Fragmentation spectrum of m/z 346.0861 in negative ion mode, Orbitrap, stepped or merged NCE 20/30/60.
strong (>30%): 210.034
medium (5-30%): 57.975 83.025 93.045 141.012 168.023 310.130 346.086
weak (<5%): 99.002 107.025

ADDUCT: [M-H]-
FORMULA: C16H17N3O4S
NAME: N-[4-(8-methoxy-2,3,4,5-tetrahydro-1,4-benzoxazepine-4-carbonyl)-1,3-thiazol-2-yl]acetamide
SMILES: COc1ccc2c(c1)OCCN(C(=O)c1csc(NC(C)=O)n1)C2
